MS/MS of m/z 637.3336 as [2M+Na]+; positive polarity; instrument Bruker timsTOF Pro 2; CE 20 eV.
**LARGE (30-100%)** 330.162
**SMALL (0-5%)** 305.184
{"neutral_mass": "307.1718", "formula": "C16H25N3OS", "fragments": "330.162 C16H25N3NaOS+", "rdbe": "6"}
